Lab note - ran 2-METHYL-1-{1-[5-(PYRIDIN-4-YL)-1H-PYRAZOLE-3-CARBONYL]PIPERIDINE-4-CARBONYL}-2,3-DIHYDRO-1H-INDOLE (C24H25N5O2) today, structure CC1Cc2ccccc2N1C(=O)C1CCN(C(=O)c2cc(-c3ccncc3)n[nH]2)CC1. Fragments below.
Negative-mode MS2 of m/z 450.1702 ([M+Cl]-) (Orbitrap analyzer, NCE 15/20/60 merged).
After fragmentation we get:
# Peak m/z	RelativeIntensity
414.1937	100
281.1044	77
253.1092	3
239.0934	10
144.0561	26
132.0813	45
130.0656	7
116.0500	8
66.0344	5
